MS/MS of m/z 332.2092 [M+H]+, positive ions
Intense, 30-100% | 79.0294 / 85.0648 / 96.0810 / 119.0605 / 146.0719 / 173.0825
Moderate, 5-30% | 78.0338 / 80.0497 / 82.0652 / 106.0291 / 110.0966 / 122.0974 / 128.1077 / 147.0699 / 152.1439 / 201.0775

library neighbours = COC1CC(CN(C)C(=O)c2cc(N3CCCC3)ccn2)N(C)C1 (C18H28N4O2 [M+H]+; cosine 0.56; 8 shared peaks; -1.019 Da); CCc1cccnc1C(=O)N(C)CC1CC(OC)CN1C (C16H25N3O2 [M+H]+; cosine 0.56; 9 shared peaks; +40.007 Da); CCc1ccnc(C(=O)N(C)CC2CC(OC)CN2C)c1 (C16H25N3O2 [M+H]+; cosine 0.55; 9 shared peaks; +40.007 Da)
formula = C17H25N5O2
fragments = 201.0775 C10H9N4O+; 173.0825 C9H9N4+; 146.0719 C8H8N3+; 119.0605 C7H7N2+; 96.0810 C6H10N+; 85.0648 C5H9O+; 82.0652 C5H8N+; 79.0294 C4H3N2+
smiles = COC1(c2nc(-c3cnccn3)no2)CCN(CCC(C)C)CC1
instrument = Bruker timsTOF Pro 2
collision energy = 60 eV
ccs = 180.6
